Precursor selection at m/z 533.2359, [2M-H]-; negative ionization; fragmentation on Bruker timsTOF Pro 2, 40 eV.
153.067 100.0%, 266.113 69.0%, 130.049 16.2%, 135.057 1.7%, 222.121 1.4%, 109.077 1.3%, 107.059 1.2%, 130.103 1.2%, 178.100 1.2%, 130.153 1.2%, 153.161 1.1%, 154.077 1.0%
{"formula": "C12H17N3O4", "smiles": "Cn1cc(CCC(=O)N2CCOCC2C(=O)O)cn1"}
